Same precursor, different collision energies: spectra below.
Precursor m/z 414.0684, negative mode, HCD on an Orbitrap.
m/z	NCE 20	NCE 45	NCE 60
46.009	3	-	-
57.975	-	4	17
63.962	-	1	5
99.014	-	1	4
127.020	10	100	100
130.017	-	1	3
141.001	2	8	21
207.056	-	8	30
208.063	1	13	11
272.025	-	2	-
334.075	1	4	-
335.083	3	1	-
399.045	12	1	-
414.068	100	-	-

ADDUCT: [M-H]-
FORMULA: C18H17N5O3S2
SMILES: n1c(-c2ccc(OC)c(NS(=O)(=O)c3ccccc3)c2)sc2nnc(CC)n12
